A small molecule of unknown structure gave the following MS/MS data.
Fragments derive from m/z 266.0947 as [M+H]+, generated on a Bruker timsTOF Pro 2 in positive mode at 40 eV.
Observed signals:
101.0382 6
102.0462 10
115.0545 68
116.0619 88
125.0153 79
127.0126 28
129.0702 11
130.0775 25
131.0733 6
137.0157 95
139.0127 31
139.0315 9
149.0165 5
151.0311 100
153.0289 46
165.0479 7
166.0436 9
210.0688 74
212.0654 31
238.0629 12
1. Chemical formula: C14H16ClNO2
2. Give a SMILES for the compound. C1C(O)CN1C(=O)C1(c2ccc(Cl)cc2)CCC1
